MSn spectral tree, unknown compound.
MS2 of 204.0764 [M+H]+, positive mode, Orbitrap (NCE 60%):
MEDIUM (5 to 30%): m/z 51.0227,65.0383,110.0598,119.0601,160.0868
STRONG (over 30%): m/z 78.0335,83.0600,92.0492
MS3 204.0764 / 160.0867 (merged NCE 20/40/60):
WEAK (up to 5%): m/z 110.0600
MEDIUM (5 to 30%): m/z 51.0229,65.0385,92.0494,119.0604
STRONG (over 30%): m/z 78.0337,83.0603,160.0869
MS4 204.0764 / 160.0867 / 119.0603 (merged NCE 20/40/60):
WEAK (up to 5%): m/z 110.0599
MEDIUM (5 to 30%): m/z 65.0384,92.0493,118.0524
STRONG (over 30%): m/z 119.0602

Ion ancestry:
C10H10N3O2+, minus CO2 gives C9H10N3+, minus C2H3N gives C7H7N2+
- From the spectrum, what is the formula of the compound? C10H9N3O2
- Report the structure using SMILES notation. Cc1nccn1-c1ccnc(C(=O)O)c1
